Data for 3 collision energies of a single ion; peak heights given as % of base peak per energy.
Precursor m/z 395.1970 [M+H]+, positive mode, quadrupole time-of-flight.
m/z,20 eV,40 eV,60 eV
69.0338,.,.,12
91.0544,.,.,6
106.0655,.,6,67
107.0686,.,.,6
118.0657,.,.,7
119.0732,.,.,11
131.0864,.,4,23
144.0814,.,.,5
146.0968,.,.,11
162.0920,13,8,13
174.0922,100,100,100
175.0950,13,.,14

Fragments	174.0922 C11H12NO+, 162.0920 C10H12NO+, 146.0968 C10H12N+, 131.0864 C10H11+, 119.0732 C8H9N+, 106.0655 C7H8N+, 69.0338 C4H5O+
Formula	C23H26N2O4
Smiles	CC1(C)Cc2cccc(OCC(=O)NCc3ccc(N4CCCC4=O)cc3)c2O1
Name	2-[(2,2-dimethyl-2,3-dihydro-1-benzofuran-7-yl)oxy]-N-{[4-(2-oxopyrrolidin-1-yl)phenyl]methyl}acetamide
